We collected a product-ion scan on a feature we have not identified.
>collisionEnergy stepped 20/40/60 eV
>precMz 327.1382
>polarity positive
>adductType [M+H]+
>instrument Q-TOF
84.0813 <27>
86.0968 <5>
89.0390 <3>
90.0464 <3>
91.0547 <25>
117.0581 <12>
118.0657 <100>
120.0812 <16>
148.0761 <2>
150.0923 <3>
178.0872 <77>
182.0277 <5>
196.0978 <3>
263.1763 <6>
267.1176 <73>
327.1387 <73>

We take [M+H]+, so the intact neutral weighs 327.1382 - 1.0073 = 326.1309 Da.
54 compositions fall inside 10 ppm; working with C15H22N2O4S (+2.7 ppm; RDBE 6).
Sub-formulas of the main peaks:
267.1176 C13H19N2O2S+, loss of C2H4O2
182.0277 C8H8NO2S+, loss of C7H15NO2
178.0872 C10H12NO2+, loss of C5H11NO2S
120.0812 C8H10N+, loss of C7H13NO4S
118.0657 C8H8N+, loss of C7H15NO4S
117.0581 C8H7N+, loss of C7H16NO4S
91.0547 C7H7+, loss of C8H16N2O4S
86.0968 C5H12N+, loss of C10H11NO4S
84.0813 C5H10N+, loss of C10H13NO4S; tetrahydropyridinium (piperidine type)
The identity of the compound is COC(=O)CNc1ccc(C)c(S(=O)(=O)N2CCCCC2)c1, formula C15H22N2O4S.
